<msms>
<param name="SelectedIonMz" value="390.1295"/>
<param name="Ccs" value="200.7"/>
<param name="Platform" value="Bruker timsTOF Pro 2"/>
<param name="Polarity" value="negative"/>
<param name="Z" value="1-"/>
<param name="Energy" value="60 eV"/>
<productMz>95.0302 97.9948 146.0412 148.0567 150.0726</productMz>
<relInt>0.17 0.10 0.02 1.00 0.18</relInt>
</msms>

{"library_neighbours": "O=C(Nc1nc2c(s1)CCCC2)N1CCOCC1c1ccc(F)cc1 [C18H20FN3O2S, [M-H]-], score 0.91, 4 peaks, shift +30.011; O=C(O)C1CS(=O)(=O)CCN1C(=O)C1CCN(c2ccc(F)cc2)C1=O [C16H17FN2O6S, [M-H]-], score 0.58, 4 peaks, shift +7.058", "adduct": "[M-H]-", "candidate_formulas": "C19H22FN3O3S (+0.5 ppm), C15H26F4NO2PS (+2.5 ppm), C17H27FNO4PS (-3.8 ppm), C17H22ClN7S (+5.6 ppm), C10H21F3N7O4P (+5.9 ppm); 124 CHNOPSFCl formulas within 10 ppm", "formula": "C19H22FN3O3S", "groups": "urea, benzene ring, morpholine, thiazole, aryl fluoride", "smiles": "c1cc(F)ccc1C1COCCN1C(=O)Nc1ncc(C2CCOCC2)s1"}
